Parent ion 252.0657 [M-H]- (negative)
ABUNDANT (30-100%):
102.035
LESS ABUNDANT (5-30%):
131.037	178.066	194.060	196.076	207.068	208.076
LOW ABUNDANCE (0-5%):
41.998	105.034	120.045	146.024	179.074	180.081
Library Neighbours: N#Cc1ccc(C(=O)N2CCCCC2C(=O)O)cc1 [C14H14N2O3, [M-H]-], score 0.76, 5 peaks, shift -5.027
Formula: C15H11NO3
Fragments: 208.076 C14H10NO-; 207.068 C14H9NO-; 196.076 C13H10NO-; 194.060 C13H8NO-; 178.066 C13H8N-
Neutral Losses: CO2 (carbon dioxide) to 208.076
Smiles: c1ccc2c(c1)c(=O)c1ccccc1n2CC(=O)O
Name: Cridanimod
Instrument: Orbitrap ID-X
Collision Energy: NCE 60%
